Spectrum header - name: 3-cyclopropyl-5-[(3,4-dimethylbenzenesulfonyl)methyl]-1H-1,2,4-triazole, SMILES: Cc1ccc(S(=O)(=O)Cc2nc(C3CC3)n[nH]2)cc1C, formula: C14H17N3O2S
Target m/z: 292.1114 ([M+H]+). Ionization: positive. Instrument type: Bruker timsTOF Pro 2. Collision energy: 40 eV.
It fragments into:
# large (> 30 %)
123.0798	153.0375 [C8H9OS+]
# medium (5–30 %)
68.0497	91.0548 [C7H7+]	122.0721 [C6H8N3+]	125.0424 [C7H9S+]
# small (≤ 5 %)
94.0657	95.0482	105.0707 [C8H9+]	107.0858 [C8H11+]
